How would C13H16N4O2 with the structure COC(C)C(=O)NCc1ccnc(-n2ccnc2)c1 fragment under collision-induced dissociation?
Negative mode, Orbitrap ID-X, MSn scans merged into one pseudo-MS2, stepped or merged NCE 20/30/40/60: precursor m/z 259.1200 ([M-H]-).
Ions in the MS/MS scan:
m/e	int [%]
41.998	21
44.998	16
50.003	6
55.019	8
67.030	46
82.030	7
86.025	6
93.046	19
144.057	24
199.063	7
227.094	19
259.120	100
